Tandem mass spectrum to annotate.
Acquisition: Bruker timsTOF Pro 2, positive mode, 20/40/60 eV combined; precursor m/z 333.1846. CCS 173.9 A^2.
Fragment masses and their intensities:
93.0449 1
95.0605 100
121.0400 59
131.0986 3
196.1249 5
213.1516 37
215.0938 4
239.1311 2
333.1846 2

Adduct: [M+H]+
Neutral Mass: 332.1761
Precursor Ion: C16H22FN6O+
Fragments: 215.0938 C11H11N4O+; 213.1516 C10H18FN4+; 196.1249 C10H15FN3+; 121.0400 C6H5N2O+; 95.0605 C5H7N2+
Formula: C16H21FN6O
Rdbe: 9
Groups: tertiary amine; urea; pyridine; pyrrolidine; pyrazole
Smiles: Cn1cc(CN2CC(F)CC2CNC(=O)Nc2ccncc2)cn1
